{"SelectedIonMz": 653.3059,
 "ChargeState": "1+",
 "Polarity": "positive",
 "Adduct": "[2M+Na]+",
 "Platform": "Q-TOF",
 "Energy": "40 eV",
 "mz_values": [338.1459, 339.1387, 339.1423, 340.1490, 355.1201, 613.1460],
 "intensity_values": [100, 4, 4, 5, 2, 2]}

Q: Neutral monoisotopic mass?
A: 315.1583
Q: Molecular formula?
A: C17H21N3O3
